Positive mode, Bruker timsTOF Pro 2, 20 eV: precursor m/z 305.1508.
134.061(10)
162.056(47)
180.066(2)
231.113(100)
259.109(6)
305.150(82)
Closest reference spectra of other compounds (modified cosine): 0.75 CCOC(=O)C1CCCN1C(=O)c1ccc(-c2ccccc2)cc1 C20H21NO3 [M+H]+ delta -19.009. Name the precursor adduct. [M+H]+. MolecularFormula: C16H20N2O4. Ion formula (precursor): C16H21N2O4+. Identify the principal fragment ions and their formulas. 259.109 C14H15N2O3+; 231.113 C13H15N2O2+; 162.056 C9H8NO2+; 134.061 C8H8NO+. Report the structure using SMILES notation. CCOC(=O)C1CCCN1C(=O)c1cc2c(cn1)OCCC2.
